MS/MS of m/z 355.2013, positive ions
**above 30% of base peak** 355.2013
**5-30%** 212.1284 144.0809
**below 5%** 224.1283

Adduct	[M+H]+
Neutral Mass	354.1943
Formula	C21H26N2O3
Fragments	224.1283 C12H18NO3+; 212.1284 C11H18NO3+; 144.0809 C10H10N+
Np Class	Alkaloids > Tryptophan alkaloids > Yohimbine-like alkaloids
Smiles	OC1CCC2CN3CCc4c([nH]c5ccccc45)C3CC2C1C(=O)OC
Main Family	Apocynaceae
Instrument	Orbitrap ID-X
Collision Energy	NCE 20%
